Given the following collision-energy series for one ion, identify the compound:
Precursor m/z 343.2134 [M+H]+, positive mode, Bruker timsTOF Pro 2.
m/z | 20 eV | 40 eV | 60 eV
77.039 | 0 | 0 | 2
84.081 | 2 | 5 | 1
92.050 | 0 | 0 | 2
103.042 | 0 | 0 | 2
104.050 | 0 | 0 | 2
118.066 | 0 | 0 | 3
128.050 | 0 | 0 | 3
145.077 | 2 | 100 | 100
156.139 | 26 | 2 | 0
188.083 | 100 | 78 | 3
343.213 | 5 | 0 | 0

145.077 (C9H9N2+) becomes the base peak at high energy, while 188.083 (C10H10N3O+) holds that role at low energy.
1. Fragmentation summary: 188.083 C10H10N3O+; 156.139 C9H18NO+; 145.077 C9H9N2+
2. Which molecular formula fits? C19H26N4O2
3. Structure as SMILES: c12ccccc1n(C)c(CNC(=O)N1CCC(OCC3CC3)CC1)n2
